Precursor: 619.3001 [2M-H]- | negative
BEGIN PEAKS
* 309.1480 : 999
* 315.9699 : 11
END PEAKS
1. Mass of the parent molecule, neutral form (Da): 310.1542
2. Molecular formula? C16H18N6O
3. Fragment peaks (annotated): 309.1480 C16H17N6O-
4. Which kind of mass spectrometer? Bruker timsTOF Pro 2
5. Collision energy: 20 eV
6. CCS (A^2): 243.6
